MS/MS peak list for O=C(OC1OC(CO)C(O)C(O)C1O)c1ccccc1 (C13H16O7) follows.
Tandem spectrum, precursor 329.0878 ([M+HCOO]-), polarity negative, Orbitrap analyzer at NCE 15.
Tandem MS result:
329.0858 40
283.0810 165 C13H15O7-
207.0506 79 C7H11O7-
121.0295 999 C7H5O2-
44.9980 636 CHO2-
